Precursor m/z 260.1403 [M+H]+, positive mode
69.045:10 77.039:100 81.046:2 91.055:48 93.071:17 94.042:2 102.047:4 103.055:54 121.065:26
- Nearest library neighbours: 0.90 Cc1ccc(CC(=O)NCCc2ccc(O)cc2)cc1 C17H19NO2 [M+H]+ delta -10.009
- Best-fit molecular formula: C14H17N3O2
- Annotated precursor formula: C14H18N3O2+
- Fragment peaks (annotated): 121.065 C8H9O+, 103.055 C8H7+, 102.047 C8H6+, 93.071 C7H9+, 91.055 C7H7+, 77.039 C6H5+, 69.045 C3H5N2+
- Characteristic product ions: 91.055 = benzyl/tropylium, 77.039 = phenyl
- Putative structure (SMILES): O=C(CCn1cccn1)NCCc1ccc(O)cc1
- Instrument: Bruker timsTOF Pro 2
- Collision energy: 60 eV
